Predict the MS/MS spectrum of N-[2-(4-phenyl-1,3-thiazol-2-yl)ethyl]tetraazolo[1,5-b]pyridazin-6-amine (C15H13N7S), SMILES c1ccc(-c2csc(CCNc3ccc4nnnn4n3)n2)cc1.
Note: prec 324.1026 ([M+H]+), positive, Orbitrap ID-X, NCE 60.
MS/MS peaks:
m/z 189.0604; rel 0.02 | m/z 188.0528; rel 1.00 | m/z 176.0529; rel 0.03 | m/z 175.0451; rel 0.05 | m/z 158.0057; rel 0.02 | m/z 135.0260; rel 0.41 | m/z 134.0182; rel 0.17 | m/z 121.0506; rel 0.03 | m/z 91.0539; rel 0.41 | m/z 54.0335; rel 0.03
